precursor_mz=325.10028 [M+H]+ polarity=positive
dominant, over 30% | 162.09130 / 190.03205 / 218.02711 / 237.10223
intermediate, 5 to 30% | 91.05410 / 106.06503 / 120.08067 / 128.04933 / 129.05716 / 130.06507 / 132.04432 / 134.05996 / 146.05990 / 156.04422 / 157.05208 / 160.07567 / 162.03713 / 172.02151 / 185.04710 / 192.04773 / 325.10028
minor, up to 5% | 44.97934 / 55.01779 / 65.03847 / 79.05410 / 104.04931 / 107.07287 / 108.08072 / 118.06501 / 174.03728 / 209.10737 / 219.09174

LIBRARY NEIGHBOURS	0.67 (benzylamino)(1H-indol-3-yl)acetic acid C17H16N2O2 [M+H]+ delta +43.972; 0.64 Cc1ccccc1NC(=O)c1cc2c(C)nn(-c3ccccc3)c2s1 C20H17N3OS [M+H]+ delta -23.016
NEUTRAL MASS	324.0932
CANDIDATE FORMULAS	C18H16N2O2S (-0.8 ppm), C10H20N4O4S2 (+1.3 ppm), C13H16F4N2OS (+3.3 ppm); 35 CHNOPSFCl formulas within 5 ppm
FORMULA	C18H16N2O2S
FRAGMENTS	237.10223 C15H13N2O+; 218.02711 C11H8NO2S+; 190.03205 C10H8NOS+
SMILES	Cc1ccc(N2C(=O)CCSC23C(=O)Nc2ccccc23)cc1
INSTRUMENT	Orbitrap ID-X, MSn scans merged into one pseudo-MS2
COLLISION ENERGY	stepped or merged NCE 20/30/40/60
